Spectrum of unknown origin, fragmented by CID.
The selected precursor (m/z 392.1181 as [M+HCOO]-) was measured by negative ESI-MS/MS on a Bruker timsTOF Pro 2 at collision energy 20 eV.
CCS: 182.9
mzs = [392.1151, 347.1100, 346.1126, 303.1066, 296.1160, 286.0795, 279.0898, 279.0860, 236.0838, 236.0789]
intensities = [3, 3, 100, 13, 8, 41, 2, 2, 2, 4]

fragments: 346.1126 C16H14F2N5O2-, 303.1066 C15H13F2N4O-, 286.0795 C15H10F2N3O-
formula: C16H15F2N5O2
rdbe: 11
groups: aniline nitrogen; nitrile; urea; benzene ring; pyridine; pyrrolidine
smiles: N#Cc1cnc2ccc(OC(F)F)cc2c1N1CCC(NC(N)=O)C1
